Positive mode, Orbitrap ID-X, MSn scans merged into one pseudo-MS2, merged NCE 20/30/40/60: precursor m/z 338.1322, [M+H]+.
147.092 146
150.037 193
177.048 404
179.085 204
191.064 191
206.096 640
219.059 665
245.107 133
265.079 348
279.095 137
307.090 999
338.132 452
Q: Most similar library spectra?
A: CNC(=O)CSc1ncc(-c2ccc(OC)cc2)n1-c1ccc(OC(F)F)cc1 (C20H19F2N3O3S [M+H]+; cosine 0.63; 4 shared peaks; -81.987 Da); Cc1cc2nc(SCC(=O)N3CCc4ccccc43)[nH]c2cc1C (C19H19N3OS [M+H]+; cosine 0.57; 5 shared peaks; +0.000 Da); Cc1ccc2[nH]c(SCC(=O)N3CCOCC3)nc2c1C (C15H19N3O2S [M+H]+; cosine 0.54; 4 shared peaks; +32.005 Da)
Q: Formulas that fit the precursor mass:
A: C19H19N3OS (+0.1 ppm), C16H20FN3O2S (-3.3 ppm), C10H19F4N3O5 (-3.4 ppm), C8H22ClF2N7OS (-4.1 ppm); 29 CHNOPSFCl formulas within 5 ppm
Q: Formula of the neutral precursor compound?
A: C19H19N3OS
Q: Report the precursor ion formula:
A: C19H20N3OS+
Q: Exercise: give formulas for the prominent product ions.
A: 307.090 C18H15N2OS+, 279.095 C17H15N2S+, 265.079 C16H13N2S+, 219.059 C11H11N2OS+, 191.064 C10H11N2S+, 177.048 C9H9N2S+
Q: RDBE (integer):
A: 12
Q: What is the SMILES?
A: CNC(=O)CSc1ncc(-c2ccccc2)n1-c1ccccc1C
